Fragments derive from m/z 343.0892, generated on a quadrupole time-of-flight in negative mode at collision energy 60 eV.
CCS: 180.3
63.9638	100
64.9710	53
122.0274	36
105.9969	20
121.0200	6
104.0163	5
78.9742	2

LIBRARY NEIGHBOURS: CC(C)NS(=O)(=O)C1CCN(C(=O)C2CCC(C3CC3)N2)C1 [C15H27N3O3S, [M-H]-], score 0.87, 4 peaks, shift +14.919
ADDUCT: [M-H]-
FORMULA: C15H21ClN2O3S
FRAGMENTS: 122.0274 C3H8NO2S-; 64.9710 HO2S-; 63.9638 O2S-
SMILES: Cc1ccc(C(=O)N2CCC(S(=O)(=O)NC(C)C)C2)c(Cl)c1
